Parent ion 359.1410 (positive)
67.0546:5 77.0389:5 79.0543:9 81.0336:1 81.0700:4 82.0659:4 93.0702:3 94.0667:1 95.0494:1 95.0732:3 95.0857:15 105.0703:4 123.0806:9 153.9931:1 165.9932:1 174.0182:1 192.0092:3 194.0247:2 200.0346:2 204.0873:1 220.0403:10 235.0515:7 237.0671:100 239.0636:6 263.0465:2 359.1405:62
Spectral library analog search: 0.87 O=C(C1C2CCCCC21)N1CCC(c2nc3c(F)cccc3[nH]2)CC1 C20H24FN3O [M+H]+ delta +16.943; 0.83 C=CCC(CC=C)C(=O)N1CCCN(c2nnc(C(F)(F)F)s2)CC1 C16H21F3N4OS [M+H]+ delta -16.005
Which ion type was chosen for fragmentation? [M+H]+
Which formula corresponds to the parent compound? C17H21F3N2OS
Fragmentation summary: 237.0671 C9H12F3N2S+, 235.0515 C9H10F3N2S+, 220.0403 C9H9F3NS+, 123.0806 C8H11O+, 95.0857 C7H11+, 79.0543 C6H7+, 77.0389 C6H5+, 67.0546 C5H7+
Exam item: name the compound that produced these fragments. rac-1-[(1R,2S)-2-cyclobutylcyclopropanecarbonyl]-4-[4-(trifluoromethyl)-1,3-thiazol-2-yl]piperidine
Canonical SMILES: O=C(C1CC1C1CCC1)N1CCC(c2nc(C(F)(F)F)cs2)CC1
Instrument: Bruker timsTOF Pro 2
Which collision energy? 20/40/60 eV combined
CCS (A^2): 179.6
